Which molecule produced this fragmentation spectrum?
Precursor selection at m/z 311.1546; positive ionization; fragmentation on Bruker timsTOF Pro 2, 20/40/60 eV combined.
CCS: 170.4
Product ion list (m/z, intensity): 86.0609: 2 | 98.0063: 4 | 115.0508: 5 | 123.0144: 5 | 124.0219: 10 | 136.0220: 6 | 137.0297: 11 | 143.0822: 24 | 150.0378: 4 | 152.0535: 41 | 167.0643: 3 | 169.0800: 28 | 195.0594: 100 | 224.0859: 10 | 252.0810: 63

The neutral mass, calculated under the [M+H]+ assumption, is 311.1546 - 1.0073 = 310.1473 Da.
Neutral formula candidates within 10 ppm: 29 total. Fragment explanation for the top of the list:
C14H22N4O2S +3.1 ppm, 99%
C13H24ClFN2O3 +4.4 ppm, 74%
C9H23ClN8S +5.9 ppm, 42%
C11H18N8O3 -9.2 ppm, 33%
C19H22N2S -9.8 ppm, 36%
The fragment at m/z 152.0535 argues against C13H24ClFN2O3, since only C14H22N4O2S gives a fit, namely C8H10NS+.
Scoring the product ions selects C14H22N4O2S (mass error +3.1 ppm, RDBE 6).
Working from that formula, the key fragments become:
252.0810 C11H14N3O2S+, loss of C3H9N
195.0594 C9H11N2OS+, loss of C5H12N2O
169.0800 C8H13N2S+, loss of C6H10N2O2
152.0535 C8H10NS+, loss of C6H13N3O2
143.0822 C6H11N2O2+, loss of C8H12N2S
137.0297 C7H7NS+, loss of C7H16N3O2
124.0219 C6H6NS+, loss of C8H17N3O2
Matched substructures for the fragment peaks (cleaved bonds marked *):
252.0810 *C(=O)CNC(=O)N1CCC(c2nccs2)CC1
195.0594 *C(=O)N1CCC(c2nccs2)CC1
169.0800 *N1CCC(c2nccs2)CC1
152.0535 *CCC(CC*)c1nccs1
This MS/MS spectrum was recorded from CCN(C)C(=O)CNC(=O)N1CCC(c2nccs2)CC1, which has the formula C14H22N4O2S.
